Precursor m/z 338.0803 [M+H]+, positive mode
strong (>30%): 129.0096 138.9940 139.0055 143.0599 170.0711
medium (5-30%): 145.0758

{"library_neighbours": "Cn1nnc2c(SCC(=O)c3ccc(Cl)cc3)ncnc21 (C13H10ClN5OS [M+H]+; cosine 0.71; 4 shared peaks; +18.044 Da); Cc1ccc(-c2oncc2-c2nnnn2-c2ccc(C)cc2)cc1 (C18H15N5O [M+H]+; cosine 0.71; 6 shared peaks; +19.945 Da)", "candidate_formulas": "C17H12ClN5O (0.0 ppm), C8H14F3N3O8 (-0.8 ppm), C20H10F3NO (+4.7 ppm); 47 CHNOPSFCl formulas within 5 ppm", "formula": "C17H12ClN5O", "smiles": "Cc1ccc(-n2nnnc2C(C#N)C(=O)c2cccc(Cl)c2)cc1", "instrument": "Orbitrap ID-X", "collision_energy": "NCE 60%"}
